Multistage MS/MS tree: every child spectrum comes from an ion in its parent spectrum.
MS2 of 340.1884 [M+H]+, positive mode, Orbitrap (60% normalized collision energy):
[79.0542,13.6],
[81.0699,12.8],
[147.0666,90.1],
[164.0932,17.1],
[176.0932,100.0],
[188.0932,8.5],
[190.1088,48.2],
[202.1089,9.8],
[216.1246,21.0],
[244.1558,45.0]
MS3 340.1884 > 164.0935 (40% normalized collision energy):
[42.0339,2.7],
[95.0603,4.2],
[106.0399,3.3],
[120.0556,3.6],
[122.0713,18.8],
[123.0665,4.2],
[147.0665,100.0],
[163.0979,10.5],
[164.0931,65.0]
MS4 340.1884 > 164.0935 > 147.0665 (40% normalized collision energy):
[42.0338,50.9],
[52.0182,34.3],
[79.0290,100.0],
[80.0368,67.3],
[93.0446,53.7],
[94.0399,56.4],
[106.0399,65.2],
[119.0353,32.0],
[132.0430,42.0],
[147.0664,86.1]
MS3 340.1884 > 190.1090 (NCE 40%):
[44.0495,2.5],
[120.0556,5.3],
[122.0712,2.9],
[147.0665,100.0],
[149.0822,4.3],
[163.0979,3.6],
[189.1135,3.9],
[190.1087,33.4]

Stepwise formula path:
C17H22N7O+ -(C10H12N2O)-> C7H10N5+ -(H3N)-> C7H7N4+
C17H22N7O+ -(C8H10N2O)-> C9H12N5+
Molecular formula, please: C17H21N7O. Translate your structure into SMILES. Cc1nc(N2CCC(Cn3cnccc3=O)CC2)c2cnn(C)c2n1.
